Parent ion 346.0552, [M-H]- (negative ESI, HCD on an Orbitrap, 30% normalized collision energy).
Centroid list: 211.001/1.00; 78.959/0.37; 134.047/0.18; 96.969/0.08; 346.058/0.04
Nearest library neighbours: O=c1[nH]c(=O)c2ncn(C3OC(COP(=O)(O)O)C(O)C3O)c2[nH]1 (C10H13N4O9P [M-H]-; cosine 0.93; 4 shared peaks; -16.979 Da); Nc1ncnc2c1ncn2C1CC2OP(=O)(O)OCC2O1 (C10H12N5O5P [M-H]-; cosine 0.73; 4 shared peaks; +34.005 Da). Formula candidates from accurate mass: C20H11ClFN3 (-0.2 ppm), C15H8F3N5O2 (-1.5 ppm), C10H14N5O7P (-1.8 ppm), C7H16Cl2FN9S (+4.1 ppm); 53 CHNOPSFCl formulas within 5 ppm. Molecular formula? C10H14N5O7P. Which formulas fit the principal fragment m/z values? 211.001 C5H8O7P-; 134.047 C5H4N5-; 78.959 O3P-. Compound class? Nucleosides, nucleotides, and analogues > Ribonucleoside 3'-phosphates. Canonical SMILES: Nc1ncnc2c1ncn2C1OC(CO)C(OP(=O)(O)O)C1O. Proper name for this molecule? 3'-Adenylic acid. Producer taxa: Homo sapiens, Escherichia coli.
